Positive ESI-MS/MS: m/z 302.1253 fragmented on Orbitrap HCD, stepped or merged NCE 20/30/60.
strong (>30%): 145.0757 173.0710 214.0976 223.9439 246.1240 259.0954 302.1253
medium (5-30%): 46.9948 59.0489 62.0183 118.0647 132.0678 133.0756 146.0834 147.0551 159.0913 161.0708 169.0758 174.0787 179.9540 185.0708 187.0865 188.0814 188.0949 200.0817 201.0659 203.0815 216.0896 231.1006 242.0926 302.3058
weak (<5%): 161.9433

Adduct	[M+H]+
Candidate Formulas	C14H15N5O3 (+1.8 ppm), C14H23NO2S2 (+3.3 ppm), C9H16ClN9O (+4.6 ppm); 17 CHNOPSFCl formulas within 5 ppm
Formula	C14H15N5O3
Smiles	COCCNC(=O)c1nnn2c1c(=O)[nH]c1cc(C)ccc12
Name	N-(2-METHOXYETHYL)-7-METHYL-4-OXO-4H,5H-[1,2,3]TRIAZOLO[1,5-A]QUINOXALINE-3-CARBOXAMIDE
